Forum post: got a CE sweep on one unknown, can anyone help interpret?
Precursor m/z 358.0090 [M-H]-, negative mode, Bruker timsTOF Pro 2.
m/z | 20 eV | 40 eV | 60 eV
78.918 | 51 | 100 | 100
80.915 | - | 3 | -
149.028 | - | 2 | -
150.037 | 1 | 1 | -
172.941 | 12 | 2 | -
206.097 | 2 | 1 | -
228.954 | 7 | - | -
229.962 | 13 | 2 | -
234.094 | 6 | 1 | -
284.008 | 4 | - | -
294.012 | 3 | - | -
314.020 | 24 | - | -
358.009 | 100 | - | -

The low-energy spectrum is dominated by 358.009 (C14H14BrFNO4-), the high-energy spectrum by 78.918 (Br-).
formula	C14H15BrFNO4
smiles	Fc1cc(Br)cc(C(=O)N(CC(=O)O)C2CCOCC2)c1
